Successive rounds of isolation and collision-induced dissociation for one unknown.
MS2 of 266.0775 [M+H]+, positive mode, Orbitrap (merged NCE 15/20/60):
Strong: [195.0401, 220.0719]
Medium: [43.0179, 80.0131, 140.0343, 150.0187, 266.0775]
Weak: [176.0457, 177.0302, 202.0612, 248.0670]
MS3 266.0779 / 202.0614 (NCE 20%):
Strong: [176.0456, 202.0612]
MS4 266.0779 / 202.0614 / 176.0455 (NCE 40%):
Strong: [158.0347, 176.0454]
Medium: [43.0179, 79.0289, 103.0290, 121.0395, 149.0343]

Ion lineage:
C11H12N3O5+, minus CH4O3 gives C10H8N3O2+, minus C2H2 gives C8H6N3O2+
Composition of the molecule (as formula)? C11H11N3O5. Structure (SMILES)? Cc1oc2nc[nH]c(=O)c2c1C(=O)NC(C)C(=O)O.
